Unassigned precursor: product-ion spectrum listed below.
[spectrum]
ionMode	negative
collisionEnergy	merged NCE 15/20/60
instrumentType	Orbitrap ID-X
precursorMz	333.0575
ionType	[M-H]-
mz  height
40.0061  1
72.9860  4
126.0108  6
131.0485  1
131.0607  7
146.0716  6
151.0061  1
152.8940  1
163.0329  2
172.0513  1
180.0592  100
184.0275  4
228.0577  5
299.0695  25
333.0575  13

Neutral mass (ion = [M-H]-): 333.0575 + 1.0073 = 334.0648 Da.
51 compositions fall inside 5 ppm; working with C15H15ClN4OS (-2.2 ppm; RDBE 10).
Interpreting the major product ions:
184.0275 C7H7ClN3O-, loss of C8H7NS
126.0108 C6H5ClN-, loss of C9H9N3OS
72.9860 CHN2S-, loss of C14H13ClN2O
Correct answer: O=C(NNC(=S)Nc1ccc(C)cc1)Nc1ccc(Cl)cc1 with formula C15H15ClN4OS
